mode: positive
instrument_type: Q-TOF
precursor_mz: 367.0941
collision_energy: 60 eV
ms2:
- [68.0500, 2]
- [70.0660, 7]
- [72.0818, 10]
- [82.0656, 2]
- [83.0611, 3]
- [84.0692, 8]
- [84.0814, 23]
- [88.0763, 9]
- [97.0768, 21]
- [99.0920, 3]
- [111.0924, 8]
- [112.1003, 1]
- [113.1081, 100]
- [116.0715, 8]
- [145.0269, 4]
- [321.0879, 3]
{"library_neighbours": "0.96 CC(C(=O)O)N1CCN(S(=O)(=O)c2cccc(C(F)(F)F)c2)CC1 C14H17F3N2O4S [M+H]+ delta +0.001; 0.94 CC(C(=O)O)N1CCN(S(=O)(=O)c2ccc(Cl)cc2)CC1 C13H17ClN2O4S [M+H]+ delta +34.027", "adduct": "[M+H]+", "neutral_mass": "366.0861", "formula": "C14H17F3N2O4S", "smiles": "CC(C(=O)O)N1CCN(S(=O)(=O)c2ccc(C(F)(F)F)cc2)CC1"}
